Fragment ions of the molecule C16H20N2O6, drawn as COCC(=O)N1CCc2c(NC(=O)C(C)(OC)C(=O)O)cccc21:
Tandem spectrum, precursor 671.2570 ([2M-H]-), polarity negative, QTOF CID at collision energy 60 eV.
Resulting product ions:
187.087=3 205.098=100 259.108=3 275.105=13 291.136=72
